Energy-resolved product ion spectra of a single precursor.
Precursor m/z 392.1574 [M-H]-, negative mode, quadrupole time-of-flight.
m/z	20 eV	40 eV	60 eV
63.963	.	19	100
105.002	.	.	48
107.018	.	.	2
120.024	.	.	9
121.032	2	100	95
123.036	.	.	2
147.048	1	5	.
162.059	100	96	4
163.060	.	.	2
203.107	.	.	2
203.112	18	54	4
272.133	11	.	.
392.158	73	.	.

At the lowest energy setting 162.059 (C6H12NO2S-) is the base peak; at the highest, 63.963 (O2S-) is.
1. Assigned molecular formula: C17H31NO5S2
2. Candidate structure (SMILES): CC(C)C(C(=O)N1CCC(C)S(=O)(=O)CC1)S(=O)(=O)C1CCCCC1
3. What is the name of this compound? 4-[2-(cyclohexanesulfonyl)-3-methylbutanoyl]-7-methyl-1lambda6,4-thiazepane-1,1-dione
